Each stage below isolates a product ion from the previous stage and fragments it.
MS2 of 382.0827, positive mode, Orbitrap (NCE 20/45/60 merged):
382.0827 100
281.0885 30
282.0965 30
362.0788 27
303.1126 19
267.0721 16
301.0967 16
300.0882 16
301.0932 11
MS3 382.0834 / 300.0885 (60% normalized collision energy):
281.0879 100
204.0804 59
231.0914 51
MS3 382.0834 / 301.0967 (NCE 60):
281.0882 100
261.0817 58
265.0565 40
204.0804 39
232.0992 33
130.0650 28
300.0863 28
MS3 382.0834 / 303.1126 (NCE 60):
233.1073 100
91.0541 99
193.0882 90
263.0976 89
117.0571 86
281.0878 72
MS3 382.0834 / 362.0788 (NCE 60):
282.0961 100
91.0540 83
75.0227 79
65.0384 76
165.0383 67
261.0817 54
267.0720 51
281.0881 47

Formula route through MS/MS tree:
C17H15F3N3O2S+, minus H4NO2S gives C17H11F3N2+
C17H15F3N3O2S+, minus H3NO2S gives C17H12F3N2+
C17H15F3N3O2S+, minus HNO2S gives C17H14F3N2+
C17H15F3N3O2S+, minus FH gives C17H14F2N3O2S+
1. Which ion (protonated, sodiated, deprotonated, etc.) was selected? [M+H]+
2. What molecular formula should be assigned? C17H14F3N3O2S
3. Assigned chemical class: Pyrazoles
4. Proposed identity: celecoxib
5. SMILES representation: Cc1ccc(-c2cc(C(F)(F)F)nn2-c2ccc(S(N)(=O)=O)cc2)cc1
